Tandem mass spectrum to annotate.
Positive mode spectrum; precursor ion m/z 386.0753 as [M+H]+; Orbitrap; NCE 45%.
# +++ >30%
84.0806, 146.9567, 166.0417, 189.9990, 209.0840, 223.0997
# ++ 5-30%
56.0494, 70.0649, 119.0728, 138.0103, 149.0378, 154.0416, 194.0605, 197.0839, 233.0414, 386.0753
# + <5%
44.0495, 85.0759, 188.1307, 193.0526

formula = C16H20ClN3O2S2
smiles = O=S(=O)(NCCN1CCN(c2ccc(Cl)cc2)CC1)c1cccs1
